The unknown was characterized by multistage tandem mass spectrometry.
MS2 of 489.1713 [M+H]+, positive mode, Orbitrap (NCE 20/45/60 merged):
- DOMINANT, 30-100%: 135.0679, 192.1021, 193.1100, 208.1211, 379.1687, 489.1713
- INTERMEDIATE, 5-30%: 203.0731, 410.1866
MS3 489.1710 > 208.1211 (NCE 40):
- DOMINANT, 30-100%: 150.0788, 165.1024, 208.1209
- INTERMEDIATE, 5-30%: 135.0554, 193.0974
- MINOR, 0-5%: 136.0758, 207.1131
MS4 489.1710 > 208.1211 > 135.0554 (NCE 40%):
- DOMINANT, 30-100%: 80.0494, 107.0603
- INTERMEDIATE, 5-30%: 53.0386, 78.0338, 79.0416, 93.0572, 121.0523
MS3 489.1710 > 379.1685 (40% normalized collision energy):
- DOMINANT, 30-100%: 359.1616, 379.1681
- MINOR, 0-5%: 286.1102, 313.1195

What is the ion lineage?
C22H26FN6O4S+ -(C2H6O3S)-> C20H20FN6O+
Formula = C22H25FN6O4S
Smiles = COc1cc(N2CCOCC2)ccc1Nc1ncc(F)c(Nc2ccccc2NS(C)(=O)=O)n1
